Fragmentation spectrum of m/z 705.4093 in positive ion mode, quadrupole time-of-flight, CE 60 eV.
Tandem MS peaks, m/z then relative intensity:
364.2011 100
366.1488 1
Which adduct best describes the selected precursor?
[2M+Na]+
Neutral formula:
C20H27N3O2
